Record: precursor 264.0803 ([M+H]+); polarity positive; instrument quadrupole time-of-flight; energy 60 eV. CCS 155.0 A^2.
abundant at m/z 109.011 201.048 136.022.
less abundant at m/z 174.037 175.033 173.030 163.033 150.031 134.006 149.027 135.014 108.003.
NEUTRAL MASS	263.0728
PRECURSOR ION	C12H14N3O2S+
FRAGMENTS	201.048 C11H9N2S+, 175.033 C9H7N2S+, 174.037 C10H8NS+, 173.030 C10H7NS+, 163.033 C8H7N2S+, 136.022 C7H6NS+, 135.014 C7H5NS+, 134.006 C7H4NS+
FORMULA	C12H13N3O2S
RDBE	8
GROUPS	amide, alcohol, aniline nitrogen, benzene ring, pyrrolidine, thiazole
SMILES	NC(=O)C1CC(O)CN1c1nc2ccccc2s1
